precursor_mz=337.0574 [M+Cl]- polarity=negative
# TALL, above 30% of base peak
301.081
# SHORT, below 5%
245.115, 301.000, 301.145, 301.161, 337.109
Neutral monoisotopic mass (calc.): 302.0878. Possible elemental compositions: C13H13F3N2O3 (+0.6 ppm), C19H14N2S (+0.8 ppm), C15H17ClF2O2 (-1.7 ppm), C8H14ClF3N6O (+3.4 ppm), C7H14F3N6O2P (+4.0 ppm); 29 CHNOPSFCl formulas within 5 ppm. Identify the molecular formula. C13H13F3N2O3. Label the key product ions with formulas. 301.081 C13H12F3N2O3-. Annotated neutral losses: ClH (hydrogen chloride) to 301.081. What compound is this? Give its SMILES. O=C1CCCC(C(=O)Nc2ccc(OC(F)F)c(F)c2)N1. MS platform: Orbitrap ID-X. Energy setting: 15% (normalized).
